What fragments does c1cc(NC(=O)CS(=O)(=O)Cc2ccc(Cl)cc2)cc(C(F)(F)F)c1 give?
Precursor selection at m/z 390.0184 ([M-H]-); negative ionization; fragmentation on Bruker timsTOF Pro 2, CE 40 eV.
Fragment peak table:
139.032 100
103.958 27 C2O3S-
228.974 24 C9H6ClO3S-
200.033 19 C9H5F3NO-
77.979 14 CH2O2S-
160.037 11
63.963 10 O2S-
180.027 3 C9H4F2NO-
187.968 3
202.996 2
Collision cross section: 184.5
